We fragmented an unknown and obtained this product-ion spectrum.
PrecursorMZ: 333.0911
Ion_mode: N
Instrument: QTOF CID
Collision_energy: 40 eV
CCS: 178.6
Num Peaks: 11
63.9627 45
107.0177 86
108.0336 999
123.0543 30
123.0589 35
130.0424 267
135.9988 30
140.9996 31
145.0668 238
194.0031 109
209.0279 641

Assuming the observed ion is [M-H]-, M is 333.0911 + 1.0073 = 334.0984 Da.
10 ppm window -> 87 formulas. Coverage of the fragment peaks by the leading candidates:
C16H18N2O4S -1.1 ppm, 100%
C11H19ClN6O2S +1.5 ppm, 100%
C9H18N8O2S2 -3.1 ppm, 100%
No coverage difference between C16H18N2O4S and C9H18N8O2S2 was observed; formula = C16H18N2O4S (-1.1 ppm, RDBE 9).
Major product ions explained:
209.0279 C10H9O3S-, loss of C6H8N2O
194.0031 C9H6O3S-, loss of C7H11N2O
108.0336 C5H4N2O-, loss of C11H13O3S
107.0177 C3H7O2S-, loss of C13H10N2O2
63.9627 O2S-, loss of C16H17N2O2
Proposed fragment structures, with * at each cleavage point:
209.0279 *C(=O)c1ccccc1S(=O)(=O)CCC
194.0031 *CCS(=O)(=O)c1ccccc1C(*)=O
108.0336 *Nc1ccc(O*)nc1
107.0177 *S(=O)(=O)CCC
Structure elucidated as CCCS(=O)(=O)c1ccccc1C(=O)Nc1ccc(OC)nc1; its formula is C16H18N2O4S.
